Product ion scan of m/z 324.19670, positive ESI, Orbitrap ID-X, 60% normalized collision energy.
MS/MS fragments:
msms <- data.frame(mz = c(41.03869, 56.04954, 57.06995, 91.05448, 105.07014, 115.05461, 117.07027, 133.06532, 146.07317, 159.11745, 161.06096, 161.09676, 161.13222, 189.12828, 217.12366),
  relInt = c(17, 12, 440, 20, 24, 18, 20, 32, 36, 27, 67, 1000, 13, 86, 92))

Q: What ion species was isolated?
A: [M+H]+
Q: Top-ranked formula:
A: C21H25NO2
Q: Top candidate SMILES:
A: Cc1ccccc1NC(=O)CCC(=O)c1ccc(C(C)(C)C)cc1
Q: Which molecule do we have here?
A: 4-(4-tert-butylphenyl)-N-(2-methylphenyl)-4-oxobutanamide
